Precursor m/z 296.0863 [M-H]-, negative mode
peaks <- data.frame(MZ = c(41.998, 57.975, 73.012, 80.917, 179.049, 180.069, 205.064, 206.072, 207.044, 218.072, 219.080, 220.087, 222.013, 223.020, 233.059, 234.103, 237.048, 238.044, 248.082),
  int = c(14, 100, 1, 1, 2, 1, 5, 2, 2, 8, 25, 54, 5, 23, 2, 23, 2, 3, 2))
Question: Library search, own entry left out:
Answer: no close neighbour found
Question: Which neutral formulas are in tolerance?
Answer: C16H15N3OS (0.0 ppm), C10H14F3N3O4 (-0.2 ppm), C15H17ClFNO2 (+1.3 ppm), C14H17FNO3P (+1.9 ppm), C8H19N5O3S2 (+2.2 ppm); 15 CHNOPSFCl formulas within 5 ppm
Question: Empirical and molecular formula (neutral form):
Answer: C16H15N3OS
Question: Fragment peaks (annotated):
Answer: 220.087 C14H10N3-, 219.080 C14H9N3-, 57.975 CNS-
Question: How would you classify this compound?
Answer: Benzoxazines
Question: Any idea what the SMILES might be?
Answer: Cn1c(C#N)ccc1-c1ccc2c(c1)C(C)(C)OC(=S)N2
Question: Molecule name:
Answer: Tanaproget
Question: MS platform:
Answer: Orbitrap ID-X
Question: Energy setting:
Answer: NCE 60%
